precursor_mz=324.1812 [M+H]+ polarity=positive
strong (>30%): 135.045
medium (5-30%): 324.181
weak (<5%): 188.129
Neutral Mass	323.1733
Formula	C17H25NO5
Fragments	135.045 C8H7O2+
Smiles	CC1CN(CC(O)COCc2ccc3c(c2)OCO3)CC(C)O1
Name	1-[(1,3-dioxaindan-5-yl)methoxy]-3-(2,6-dimethylmorpholin-4-yl)propan-2-ol
Instrument	Bruker timsTOF Pro 2
Collision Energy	20 eV
Ccs	169.4
